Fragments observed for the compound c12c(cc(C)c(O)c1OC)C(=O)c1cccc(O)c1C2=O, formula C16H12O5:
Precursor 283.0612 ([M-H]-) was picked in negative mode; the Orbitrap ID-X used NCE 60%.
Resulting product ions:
m/z,RelativeIntensity,ion
211.039,27,C13H7O3-
212.047,57,C13H8O3-
239.034,494,C14H7O4-
240.042,999,C14H8O4-
268.037,232,C15H8O5-
